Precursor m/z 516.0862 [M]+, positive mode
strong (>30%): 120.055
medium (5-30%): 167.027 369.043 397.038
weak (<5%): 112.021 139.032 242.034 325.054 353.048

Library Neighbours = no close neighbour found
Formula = C19H18N9O5S2+
Precursor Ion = C19H18N9O5S2+
Fragments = 369.043 C12H13N6O4S2+, 167.027 C7H7N2OS+, 120.055 C6H6N3+
Class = Beta lactams
Name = Cefozopran
Smiles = CON=C(C(=O)NC1C(=O)N2C(C(=O)O)=C(C[n+]3ccn4ncccc43)CSC12)c1nsc(N)n1
Instrument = Orbitrap ID-X
Collision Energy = NCE 15
